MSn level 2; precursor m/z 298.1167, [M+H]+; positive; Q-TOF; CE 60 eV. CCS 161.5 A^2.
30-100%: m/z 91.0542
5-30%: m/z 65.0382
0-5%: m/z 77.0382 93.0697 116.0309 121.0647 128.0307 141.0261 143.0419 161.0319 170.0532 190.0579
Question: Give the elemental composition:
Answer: C14H14F3N3O
Question: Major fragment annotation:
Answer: 91.0542 C7H7+, 65.0382 C5H5+
Question: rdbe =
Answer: 8
Question: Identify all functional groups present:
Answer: methoxy; benzene ring; pyrimidine; trifluoromethyl
Question: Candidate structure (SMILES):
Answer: COc1ccccc1CNc1nc(C)cc(C(F)(F)F)n1
